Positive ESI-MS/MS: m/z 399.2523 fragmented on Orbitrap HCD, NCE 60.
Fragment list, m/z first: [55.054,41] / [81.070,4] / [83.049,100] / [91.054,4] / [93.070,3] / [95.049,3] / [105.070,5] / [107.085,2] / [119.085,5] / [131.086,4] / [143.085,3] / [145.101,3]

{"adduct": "[M+H-H2O]+", "formula": "C25H36O5", "rdbe": "8", "class": "Prenol lipids / Diterpenoids", "groups": "ester, ketone, alcohol, prenyl", "smiles": "CC(C)=CCCC1(C)C=CC(OC(=O)C=C(C)C)C(C)(O)C=CC(=O)C(CO)=CC1", "name": "vibsanin B", "main_genus": "Viburnum"}
